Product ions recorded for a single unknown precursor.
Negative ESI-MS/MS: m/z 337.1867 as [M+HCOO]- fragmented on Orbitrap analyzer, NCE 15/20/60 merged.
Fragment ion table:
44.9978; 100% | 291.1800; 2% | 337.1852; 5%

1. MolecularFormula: C14H28O6
2. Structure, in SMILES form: CCCCCCCCOC1OC(CO)C(O)C(O)C1O
